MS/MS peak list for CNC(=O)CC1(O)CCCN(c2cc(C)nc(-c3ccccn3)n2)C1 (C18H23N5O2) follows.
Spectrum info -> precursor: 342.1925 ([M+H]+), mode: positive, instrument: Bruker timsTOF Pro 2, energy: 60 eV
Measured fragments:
213.114 100
199.099 60
269.141 47
170.072 42
105.045 29
187.099 17
241.109 15
172.087 13
211.101 9
186.098 8
129.045 7
237.113 7
265.145 6
241.145 6
212.109 6
210.102 5
159.079 4
158.071 4
110.060 4
185.095 4
Ion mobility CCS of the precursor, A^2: 182.3
